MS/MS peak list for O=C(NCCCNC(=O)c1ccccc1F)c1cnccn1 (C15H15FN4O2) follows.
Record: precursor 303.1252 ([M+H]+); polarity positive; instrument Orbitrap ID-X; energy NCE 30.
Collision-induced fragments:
> 30 % at m/z 123.0239 164.0818 180.0819.
5–30 % at m/z 136.0504 152.0505 163.0977 303.1252.
≤ 5 % at m/z 285.1151.
